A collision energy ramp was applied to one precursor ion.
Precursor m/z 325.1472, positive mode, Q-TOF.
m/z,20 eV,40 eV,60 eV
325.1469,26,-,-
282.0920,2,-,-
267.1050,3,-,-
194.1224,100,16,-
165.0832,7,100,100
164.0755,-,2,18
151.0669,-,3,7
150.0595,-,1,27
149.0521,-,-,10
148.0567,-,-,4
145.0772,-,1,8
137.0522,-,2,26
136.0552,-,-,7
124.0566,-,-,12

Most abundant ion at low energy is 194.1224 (C11H15FN2+); at high energy it is 165.0832 (C9H10FN2+).
Question: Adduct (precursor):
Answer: [M+H]+
Question: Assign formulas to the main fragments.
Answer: 194.1224 C11H15FN2+, 165.0832 C9H10FN2+, 164.0755 C9H9FN2+, 150.0595 C8H7FN2+, 149.0521 C8H6FN2+, 124.0566 C7H7FN+
Question: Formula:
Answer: C18H17FN4O
Question: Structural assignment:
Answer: CCCN1CCN(C(=O)c2ccc(C#N)cn2)c2cc(F)ccc21
